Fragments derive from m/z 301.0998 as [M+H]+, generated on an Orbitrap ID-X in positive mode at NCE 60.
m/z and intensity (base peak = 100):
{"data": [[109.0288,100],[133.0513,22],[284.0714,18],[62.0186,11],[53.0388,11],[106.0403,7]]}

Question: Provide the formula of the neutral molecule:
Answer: C16H16N2O2S
Question: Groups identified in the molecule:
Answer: amide, nitrile, furan, thiophene
Question: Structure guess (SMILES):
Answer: Cc1ccc(C(=O)Nc2sc3c(c2C#N)CCC(C)C3)o1
